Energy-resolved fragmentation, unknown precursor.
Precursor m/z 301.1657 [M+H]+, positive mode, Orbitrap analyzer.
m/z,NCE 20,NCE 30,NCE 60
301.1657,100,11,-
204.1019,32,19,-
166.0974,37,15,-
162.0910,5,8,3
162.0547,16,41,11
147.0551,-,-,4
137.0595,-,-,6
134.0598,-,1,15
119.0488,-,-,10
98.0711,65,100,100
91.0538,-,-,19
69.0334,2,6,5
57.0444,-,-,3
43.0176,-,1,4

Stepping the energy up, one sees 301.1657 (C16H21N4O2+) lose its lead to 98.0711 (C4H8N3+).
FORMULA	C16H20N4O2
SMILES	CC(=O)c1cccc(NC(=O)CC(C)n2nc(C)nc2C)c1
NAME	N-(3-acetylphenyl)-3-(3,5-dimethyl-1H-1,2,4-triazol-1-yl)butanamide
